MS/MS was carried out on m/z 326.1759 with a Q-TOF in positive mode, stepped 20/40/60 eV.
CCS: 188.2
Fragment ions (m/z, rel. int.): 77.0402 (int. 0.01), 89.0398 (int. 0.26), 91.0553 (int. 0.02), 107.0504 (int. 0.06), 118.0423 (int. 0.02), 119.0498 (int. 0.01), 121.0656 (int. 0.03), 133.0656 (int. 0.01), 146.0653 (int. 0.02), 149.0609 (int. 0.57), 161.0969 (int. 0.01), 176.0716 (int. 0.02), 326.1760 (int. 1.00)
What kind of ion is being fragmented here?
[M+H]+
Neutral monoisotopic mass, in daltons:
325.1678
What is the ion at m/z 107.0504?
C7H7O+
Characteristic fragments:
91.0553 = benzyl/tropylium
What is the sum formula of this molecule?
C20H23NO3
What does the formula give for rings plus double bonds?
10
Inferred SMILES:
COCc1ccc(C(=O)N2CCC(c3ccc(O)cc3)CC2)cc1
